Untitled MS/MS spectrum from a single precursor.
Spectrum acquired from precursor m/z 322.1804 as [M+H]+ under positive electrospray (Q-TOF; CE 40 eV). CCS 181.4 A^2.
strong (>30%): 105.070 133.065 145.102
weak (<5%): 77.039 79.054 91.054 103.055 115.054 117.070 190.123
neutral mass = 321.1729
precursor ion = C21H24NO2+
fragments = 145.102 C11H13+, 133.065 C9H9O+, 105.070 C8H9+, 79.054 C6H7+, 77.039 C6H5+
diagnostic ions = 77.039 = phenyl
formula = C21H23NO2
rdbe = 11
groups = amide, benzene ring
name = N-(3,4-dihydro-2H-1-benzopyran-4-yl)-2-(5,6,7,8-tetrahydronaphthalen-2-yl)acetamide
smiles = c12ccc(CC(=O)NC3CCOc4ccccc43)cc1CCCC2
